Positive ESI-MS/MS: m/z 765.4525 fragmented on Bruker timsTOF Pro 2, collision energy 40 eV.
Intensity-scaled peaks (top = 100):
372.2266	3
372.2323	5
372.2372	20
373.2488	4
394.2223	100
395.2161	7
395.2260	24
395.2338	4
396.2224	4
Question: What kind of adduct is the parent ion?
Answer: [2M+Na]+
Question: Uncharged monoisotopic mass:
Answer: 371.2321
Question: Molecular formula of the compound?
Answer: C20H29N5O2
Question: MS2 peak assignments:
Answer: 394.2223 C20H29N5NaO2+
Question: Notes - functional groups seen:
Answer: amide, lactam, piperidine, pyrrolidine, pyrimidine
Question: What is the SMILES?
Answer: CC1(C(=O)N2CCC(c3nccc(N4CCCC4)n3)CC2)CCC(=O)NC1
